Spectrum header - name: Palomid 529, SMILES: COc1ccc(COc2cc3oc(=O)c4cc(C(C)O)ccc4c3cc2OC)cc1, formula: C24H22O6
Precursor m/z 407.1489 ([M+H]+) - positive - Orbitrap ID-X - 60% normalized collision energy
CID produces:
**0-5%** 91.0540 [C7H7+] 95.0489 [C6H7O+]
**5-30%** 78.0462 [C6H6+]
**30-100%** 121.0646 [C8H9O+]
